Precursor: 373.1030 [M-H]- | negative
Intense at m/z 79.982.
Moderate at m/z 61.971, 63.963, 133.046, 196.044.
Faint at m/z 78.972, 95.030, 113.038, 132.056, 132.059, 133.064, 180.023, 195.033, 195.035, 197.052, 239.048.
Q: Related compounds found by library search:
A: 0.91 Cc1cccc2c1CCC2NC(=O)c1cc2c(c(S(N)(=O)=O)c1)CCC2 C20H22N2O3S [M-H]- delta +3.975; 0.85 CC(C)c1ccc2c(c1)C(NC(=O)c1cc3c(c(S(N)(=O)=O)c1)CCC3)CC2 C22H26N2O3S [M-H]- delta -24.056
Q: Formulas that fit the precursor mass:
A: C19H19FN2O3S (+0.6 ppm), C12H19FN8OS2 (-1.2 ppm), C15H23F4O2PS (+2.7 ppm), C14H20ClFN6OS (+2.9 ppm), C16H23FN2O3S2 (-8.4 ppm); 134 CHNOPSFCl formulas within 10 ppm
Q: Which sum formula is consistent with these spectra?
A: C19H19FN2O3S
Q: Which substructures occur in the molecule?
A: amide; sulfonamide; benzene ring; aryl fluoride
Q: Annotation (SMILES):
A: NS(=O)(=O)c1cc(C(=O)NC2CCc3cc(F)ccc32)cc2c1CCC2
Q: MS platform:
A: Bruker timsTOF Pro 2
Q: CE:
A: 60 eV
Q: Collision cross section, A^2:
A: 198.1
